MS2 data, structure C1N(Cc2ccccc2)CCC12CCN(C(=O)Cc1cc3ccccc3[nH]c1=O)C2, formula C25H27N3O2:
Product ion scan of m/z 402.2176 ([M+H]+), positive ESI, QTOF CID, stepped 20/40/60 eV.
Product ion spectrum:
BIG PEAKS (30-100%): m/z 402.2186 [C25H28N3O2+]; 217.1703 [C14H21N2+]; 186.0555 [C11H8NO2+]; 158.0606 [C10H8NO+]; 91.0545 [C7H7+]
MID-SIZE PEAKS (5-30%): m/z 188.1438 [C13H18N+]; 130.0654 [C9H8N+]
SMALL PEAKS (0-5%): m/z 400.2013; 134.0966 [C9H12N+]; 125.1076 [C7H13N2+]; 120.0811 [C8H10N+]; 96.0809 [C6H10N+]
